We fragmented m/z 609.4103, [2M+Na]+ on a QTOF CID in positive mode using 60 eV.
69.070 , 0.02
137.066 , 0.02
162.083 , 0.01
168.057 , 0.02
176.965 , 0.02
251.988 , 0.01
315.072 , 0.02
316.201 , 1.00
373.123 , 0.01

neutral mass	293.2103
formula	C16H27N3O2
fragments	316.201 C16H27N3NaO2+
smiles	O1CCC(CNC(=O)c2cnn(CCC)c2)C1C(C)(C)C
